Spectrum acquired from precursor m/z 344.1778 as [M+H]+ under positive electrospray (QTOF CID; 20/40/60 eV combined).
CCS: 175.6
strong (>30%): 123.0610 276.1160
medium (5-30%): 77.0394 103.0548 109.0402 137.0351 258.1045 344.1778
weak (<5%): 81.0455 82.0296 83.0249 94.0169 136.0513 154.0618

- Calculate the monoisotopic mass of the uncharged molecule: 343.1696
- Formula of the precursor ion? C19H23FN3O2+
- Note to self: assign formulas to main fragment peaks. 276.1160 C14H15FN3O2+, 137.0351 C6H5N2O2+, 123.0610 C8H8F+
- The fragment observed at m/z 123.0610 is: C8H8F+
- Precursor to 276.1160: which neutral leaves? C5H8
- What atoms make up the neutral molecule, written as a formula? C19H22FN3O2
- From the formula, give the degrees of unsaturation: 10
- Groups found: amide; methoxy; benzene ring; aryl fluoride
- Structure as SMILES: COc1ccc(C(=O)N(CCc2cccc(F)c2)C2CCCC2)nn1
- Compound: N-cyclopentyl-N-[2-(3-fluorophenyl)ethyl]-6-methoxypyridazine-3-carboxamide
